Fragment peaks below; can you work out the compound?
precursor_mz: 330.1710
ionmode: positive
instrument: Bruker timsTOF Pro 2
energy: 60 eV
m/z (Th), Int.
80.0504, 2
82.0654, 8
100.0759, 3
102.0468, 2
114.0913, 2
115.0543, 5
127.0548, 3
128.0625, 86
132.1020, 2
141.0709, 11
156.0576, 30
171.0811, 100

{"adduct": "[M+H]+", "precursor_ion": "C19H24NO4+", "fragments": "171.0811 C12H11O+, 156.0576 C11H8O+, 141.0709 C11H9+, 128.0625 C10H8+, 127.0548 C10H7+, 115.0543 C9H7+, 82.0654 C5H8N+", "formula": "C19H23NO4", "smiles": "COc1ccc2cccc(CC(=O)N3CC(OC)CC3CO)c2c1"}
